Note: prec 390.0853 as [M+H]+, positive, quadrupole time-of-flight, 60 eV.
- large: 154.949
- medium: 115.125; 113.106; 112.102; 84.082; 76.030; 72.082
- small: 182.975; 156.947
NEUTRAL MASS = 389.0773
PRECURSOR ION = C15H25BrN3O2S+
FRAGMENTS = 115.125 C6H15N2+; 112.102 C6H12N2+; 84.082 C5H10N+; 76.030 C6H4+; 72.082 C4H10N+
FORMULA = C15H24BrN3O2S
RDBE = 5
GROUPS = tertiary amine, sulfonamide, benzene ring, piperazine, aryl bromide
SMILES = CCN1CCN(C(C)CNS(=O)(=O)c2ccc(Br)cc2)CC1
